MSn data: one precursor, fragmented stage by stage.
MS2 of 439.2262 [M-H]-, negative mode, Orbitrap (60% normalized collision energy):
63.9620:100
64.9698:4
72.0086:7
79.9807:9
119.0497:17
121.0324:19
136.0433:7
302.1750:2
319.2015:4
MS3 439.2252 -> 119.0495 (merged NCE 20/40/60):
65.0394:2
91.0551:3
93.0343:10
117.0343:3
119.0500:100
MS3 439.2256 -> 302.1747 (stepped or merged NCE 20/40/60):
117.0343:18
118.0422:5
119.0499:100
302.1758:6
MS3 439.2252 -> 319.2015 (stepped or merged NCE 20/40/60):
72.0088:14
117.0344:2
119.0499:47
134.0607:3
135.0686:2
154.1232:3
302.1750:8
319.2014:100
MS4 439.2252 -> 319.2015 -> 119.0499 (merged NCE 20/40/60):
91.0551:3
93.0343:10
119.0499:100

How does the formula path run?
C22H35N2O5S- -(C14H28N2O4S)-> C8H7O-
C22H35N2O5S- -(C4H11NO2S)-> C18H24NO3-
C22H35N2O5S- -(C4H8O2S)-> C18H27N2O3- -(C10H20N2O2)-> C8H7O-
1. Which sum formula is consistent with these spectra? C22H36N2O5S
2. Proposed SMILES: CCCCS(=O)(=O)NC(Cc1ccc(OCCCCC2CCNCC2)cc1)C(=O)O
3. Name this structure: tirofiban
